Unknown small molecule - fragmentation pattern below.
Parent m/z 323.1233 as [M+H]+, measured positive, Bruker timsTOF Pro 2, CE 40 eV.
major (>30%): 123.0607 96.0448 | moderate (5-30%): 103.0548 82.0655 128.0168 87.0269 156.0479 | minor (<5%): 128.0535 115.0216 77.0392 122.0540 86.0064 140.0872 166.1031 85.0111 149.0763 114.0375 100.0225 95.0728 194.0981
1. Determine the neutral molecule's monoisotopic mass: 322.1151
2. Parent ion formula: C16H20FN2O2S+
3. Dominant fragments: 156.0479 C7H10NOS+, 128.0168 C5H6NOS+, 123.0607 C8H8F+, 115.0216 C5H7OS+, 103.0548 C8H7+, 96.0448 C5H6NO+, 87.0269 C4H7S+, 82.0655 C5H8N+
4. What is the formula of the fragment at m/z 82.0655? C5H8N+
5. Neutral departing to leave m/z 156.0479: C9H10FNO
6. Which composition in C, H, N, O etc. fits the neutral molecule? C16H19FN2O2S
7. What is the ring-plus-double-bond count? 8
8. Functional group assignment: amide, thioether, benzene ring, aryl fluoride
9. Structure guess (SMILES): n1oc(CSC(C)C(=O)NCCc2ccc(F)cc2)cc1C
